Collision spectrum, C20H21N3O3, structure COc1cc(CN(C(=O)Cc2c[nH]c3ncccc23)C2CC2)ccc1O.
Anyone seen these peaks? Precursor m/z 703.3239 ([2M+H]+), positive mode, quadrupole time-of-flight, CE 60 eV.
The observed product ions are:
minor: [178.0859 [C10H12NO2+], 159.0568 [C9H7N2O+]]
intermediate: [216.1138 [C12H14N3O+], 137.0607 [C8H9O2+], 131.0609 [C8H7N2+]]
dominant: [352.1658 [C20H22N3O3+]]
Ion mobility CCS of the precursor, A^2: 251.7
